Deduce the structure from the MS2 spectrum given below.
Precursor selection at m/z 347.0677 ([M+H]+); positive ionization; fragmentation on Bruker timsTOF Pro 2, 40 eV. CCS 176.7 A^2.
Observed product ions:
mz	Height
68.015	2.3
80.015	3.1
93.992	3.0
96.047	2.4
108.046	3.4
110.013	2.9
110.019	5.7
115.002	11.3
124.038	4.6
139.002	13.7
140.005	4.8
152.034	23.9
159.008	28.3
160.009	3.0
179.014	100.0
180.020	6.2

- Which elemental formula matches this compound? C14H13F3N2O3S
- Compound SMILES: CC(NC(=O)c1noc2c1COCC2)c1csc(C(F)(F)F)c1
